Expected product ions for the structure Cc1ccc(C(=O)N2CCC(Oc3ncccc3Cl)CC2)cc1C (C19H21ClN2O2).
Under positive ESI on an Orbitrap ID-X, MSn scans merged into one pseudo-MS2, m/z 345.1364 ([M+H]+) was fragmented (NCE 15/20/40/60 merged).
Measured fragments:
67.0541|21; 77.0385|16; 79.0541|18; 95.0490|13; 103.0541|10; 105.0697|35; 110.0599|7; 123.0803|10; 133.0646|100; 133.0757|13; 216.1383|98; 345.1360|6
